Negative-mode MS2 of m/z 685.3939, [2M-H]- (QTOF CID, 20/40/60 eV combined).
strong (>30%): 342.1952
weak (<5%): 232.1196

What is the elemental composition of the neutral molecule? C18H25N5O2. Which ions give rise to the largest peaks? 342.1952 C18H24N5O2-. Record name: 5-{[4-(2-cyclopentylacetyl)piperazin-1-yl]methyl}-4H,7H-pyrazolo[1,5-a]pyrimidin-7-one. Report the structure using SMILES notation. O=C(CC1CCCC1)N1CCN(Cc2cc(=O)n3nccc3[nH]2)CC1.
